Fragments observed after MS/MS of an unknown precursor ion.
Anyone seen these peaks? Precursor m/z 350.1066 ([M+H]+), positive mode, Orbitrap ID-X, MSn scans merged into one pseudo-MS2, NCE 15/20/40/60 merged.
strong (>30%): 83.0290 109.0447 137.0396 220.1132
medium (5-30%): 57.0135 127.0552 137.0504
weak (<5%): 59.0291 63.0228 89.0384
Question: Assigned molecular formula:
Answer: C17H17ClFN3O2
Question: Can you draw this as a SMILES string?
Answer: Cc1ccc(C(=O)N2CCCC(Oc3ncc(Cl)cn3)C2)cc1F
